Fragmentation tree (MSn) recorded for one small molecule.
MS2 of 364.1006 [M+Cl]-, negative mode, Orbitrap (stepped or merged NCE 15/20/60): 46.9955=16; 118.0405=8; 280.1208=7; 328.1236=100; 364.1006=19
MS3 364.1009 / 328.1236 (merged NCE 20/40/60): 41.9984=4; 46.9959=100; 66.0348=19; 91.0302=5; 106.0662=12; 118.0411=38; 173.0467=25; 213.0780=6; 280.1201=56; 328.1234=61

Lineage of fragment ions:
C16H19ClN5OS-, minus ClH gives C16H18N5OS-
formula: C16H19N5OS
name: 4-(methylsulfanyl)-2-(1H-pyrrol-1-yl)-N-([1,2,4]triazolo[4,3-a]pyridin-3-ylmethyl)butanamide
smiles: CSCCC(C(=O)NCc1nnc2ccccn12)n1cccc1
